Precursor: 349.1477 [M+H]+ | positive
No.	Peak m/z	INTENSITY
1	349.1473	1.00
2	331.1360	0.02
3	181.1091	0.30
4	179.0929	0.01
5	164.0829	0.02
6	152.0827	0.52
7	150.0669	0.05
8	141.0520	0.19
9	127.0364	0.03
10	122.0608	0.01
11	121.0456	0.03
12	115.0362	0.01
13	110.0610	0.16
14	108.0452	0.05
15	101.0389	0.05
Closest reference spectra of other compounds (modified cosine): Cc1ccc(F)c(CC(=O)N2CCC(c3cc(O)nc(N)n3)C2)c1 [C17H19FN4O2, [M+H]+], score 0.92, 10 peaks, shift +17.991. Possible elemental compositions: C11H24Cl2F2N6 (-1.0 ppm), C17H18F2N4O2 (+1.8 ppm), C15H17F5N4 (+8.9 ppm); 74 CHNOPSFCl formulas within 10 ppm. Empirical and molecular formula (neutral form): C17H18F2N4O2. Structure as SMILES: c1(CCC(=O)N2CCC(c3cc(O)nc(N)n3)C2)cccc(F)c1F. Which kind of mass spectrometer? Bruker timsTOF Pro 2. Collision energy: stepped 20/40/60 eV. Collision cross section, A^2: 167.4.
